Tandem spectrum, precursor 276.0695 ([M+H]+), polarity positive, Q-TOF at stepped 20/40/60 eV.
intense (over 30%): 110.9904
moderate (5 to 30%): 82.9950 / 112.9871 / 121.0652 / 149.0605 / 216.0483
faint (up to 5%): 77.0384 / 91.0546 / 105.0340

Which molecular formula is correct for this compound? C14H13NO3S. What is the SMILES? COC(=O)C(NC(=O)c1ccsc1)c1ccccc1.
